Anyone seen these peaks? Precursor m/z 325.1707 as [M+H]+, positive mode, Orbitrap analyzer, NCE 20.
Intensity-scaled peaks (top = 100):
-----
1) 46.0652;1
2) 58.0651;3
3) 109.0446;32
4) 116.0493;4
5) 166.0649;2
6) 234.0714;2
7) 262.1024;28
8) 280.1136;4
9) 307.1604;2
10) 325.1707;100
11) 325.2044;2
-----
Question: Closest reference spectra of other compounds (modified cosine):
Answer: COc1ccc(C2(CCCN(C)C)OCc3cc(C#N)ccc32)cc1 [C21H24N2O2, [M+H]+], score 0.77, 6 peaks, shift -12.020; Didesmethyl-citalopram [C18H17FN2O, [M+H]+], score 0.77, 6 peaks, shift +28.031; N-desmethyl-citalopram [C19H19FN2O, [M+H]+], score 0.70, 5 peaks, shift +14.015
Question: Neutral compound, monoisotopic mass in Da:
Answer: 324.1638
Question: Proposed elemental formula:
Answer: C20H21FN2O
Question: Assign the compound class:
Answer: Phenylbutylamines
Question: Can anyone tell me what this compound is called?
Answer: Escitalopram
Question: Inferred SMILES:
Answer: CN(C)CCCC1(c2ccc(F)cc2)OCc2cc(C#N)ccc21
